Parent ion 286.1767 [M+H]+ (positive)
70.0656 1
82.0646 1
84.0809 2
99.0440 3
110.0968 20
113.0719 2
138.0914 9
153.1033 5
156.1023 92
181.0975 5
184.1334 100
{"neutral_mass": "285.1689", "candidate_formulas": "C13H23N3O4 (+2.0 ppm), C14H19N7 (-2.7 ppm), C13H23F4NO (-7.6 ppm); 12 CHNOPSFCl formulas within 10 ppm", "formula": "C13H23N3O4", "precursor_ion": "C13H24N3O4+", "smiles": "CCOC(=O)C1CCCN(C(C)C(=O)NC(=O)NC)C1", "instrument": "Bruker timsTOF Pro 2", "collision_energy": "40 eV", "ccs": "168.2"}
